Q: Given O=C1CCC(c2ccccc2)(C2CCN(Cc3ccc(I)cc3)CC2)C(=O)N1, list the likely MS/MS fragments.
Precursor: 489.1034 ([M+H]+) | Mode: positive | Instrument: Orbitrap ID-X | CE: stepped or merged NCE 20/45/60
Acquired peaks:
strong (>30%): 216.9512
medium (5-30%): 82.0648 90.0461 489.1035
